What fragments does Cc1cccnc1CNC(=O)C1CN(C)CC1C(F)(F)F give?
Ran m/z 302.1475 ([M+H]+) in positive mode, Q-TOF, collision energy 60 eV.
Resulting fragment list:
**+++ (over 30%)** 106.0658 152.0691 [C6H9F3N+] 112.0566 109.0267 [C4H4F3+] 89.0204 [C4H3F2+]
**++ (5 to 30%)** 77.0396 130.0469 137.0215 [C5H4F3O+] 79.0553 150.0534 [C6H7F3N+] 82.0658 [C5H8N+] 132.0625 [C6H8F2N+] 81.0583 [C5H7N+] 80.0502
**+ (up to 5%)** 78.0347 83.0738 [C5H9N+]
